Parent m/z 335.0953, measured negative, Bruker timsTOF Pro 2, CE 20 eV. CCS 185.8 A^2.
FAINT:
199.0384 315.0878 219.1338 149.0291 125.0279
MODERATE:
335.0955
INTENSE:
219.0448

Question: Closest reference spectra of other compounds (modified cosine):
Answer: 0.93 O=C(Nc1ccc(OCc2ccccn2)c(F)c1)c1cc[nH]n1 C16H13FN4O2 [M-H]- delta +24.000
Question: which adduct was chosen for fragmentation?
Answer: [M-H]-
Question: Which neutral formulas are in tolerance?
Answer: C18H13FN4O2 (+1.0 ppm), C13H14ClFN8 (+3.5 ppm), C12H17F5O5 (+8.8 ppm); 83 CHNOPSFCl formulas within 10 ppm
Question: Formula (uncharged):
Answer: C18H13FN4O2
Question: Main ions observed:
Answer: 199.0384 C10H5N3O2-
Question: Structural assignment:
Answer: N#Cc1cccc(COc2ccc(NC(=O)c3cc[nH]n3)cc2F)c1
